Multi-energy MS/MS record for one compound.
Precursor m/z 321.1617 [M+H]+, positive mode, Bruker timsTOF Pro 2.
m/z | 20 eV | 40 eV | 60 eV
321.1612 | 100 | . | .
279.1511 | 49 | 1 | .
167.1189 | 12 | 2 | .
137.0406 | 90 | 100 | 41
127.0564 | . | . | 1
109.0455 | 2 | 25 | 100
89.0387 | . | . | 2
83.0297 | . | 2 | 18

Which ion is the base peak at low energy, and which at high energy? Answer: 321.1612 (C17H22FN2O3+) and 109.0455 (C7H6F+), respectively.
Q: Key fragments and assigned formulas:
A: 279.1511 C15H20FN2O2+; 137.0406 C8H6FO+; 109.0455 C7H6F+
Q: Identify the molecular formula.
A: C17H21FN2O3
Q: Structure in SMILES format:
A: CC(=O)N1CCOC2CCN(C(=O)c3ccc(F)c(C)c3)CC21
Q: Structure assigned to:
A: 1-[6-(4-fluoro-3-methylbenzoyl)-octahydro-2H-pyrido[4,3-b][1,4]oxazin-4-yl]ethan-1-one
